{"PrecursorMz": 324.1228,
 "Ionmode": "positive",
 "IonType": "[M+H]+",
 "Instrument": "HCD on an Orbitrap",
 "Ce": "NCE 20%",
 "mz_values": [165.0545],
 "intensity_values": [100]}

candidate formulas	C17H19F2NOS (-0.1 ppm), C19H17NO4 (-0.7 ppm), C13H18N5O3P (+2.5 ppm), C16H18FNO5 (-4.3 ppm), C8H19F2N3O8 (+4.7 ppm); 28 CHNOPSFCl formulas within 5 ppm
formula	C19H17NO4
smiles	COc1cccc(OC)c1C(=O)Oc1cccc2ccc(C)nc12
name	GNF-Pf-1456
